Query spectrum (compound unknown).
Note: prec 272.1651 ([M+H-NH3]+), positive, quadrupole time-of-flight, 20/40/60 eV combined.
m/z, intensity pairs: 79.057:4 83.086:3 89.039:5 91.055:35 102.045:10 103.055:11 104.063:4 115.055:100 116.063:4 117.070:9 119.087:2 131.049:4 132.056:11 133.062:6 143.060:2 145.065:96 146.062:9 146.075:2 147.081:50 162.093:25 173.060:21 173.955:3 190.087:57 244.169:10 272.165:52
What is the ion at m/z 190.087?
C11H12NO2+
Suggest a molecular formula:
C17H24N2O2
What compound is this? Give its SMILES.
COc1cccc2c1CCC2(N)C(=O)NC1CCCCC1
